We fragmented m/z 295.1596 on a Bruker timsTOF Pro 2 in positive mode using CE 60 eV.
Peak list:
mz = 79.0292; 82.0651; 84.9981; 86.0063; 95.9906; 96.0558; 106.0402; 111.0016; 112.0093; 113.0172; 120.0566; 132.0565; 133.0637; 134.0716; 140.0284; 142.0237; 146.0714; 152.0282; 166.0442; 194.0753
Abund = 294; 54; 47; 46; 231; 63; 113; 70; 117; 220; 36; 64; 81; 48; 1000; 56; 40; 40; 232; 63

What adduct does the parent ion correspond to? [M+H]+. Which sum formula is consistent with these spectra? C14H22N4OS. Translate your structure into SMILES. CC(=O)NC1CCN(c2ccc(SC(C)C)nn2)CC1.
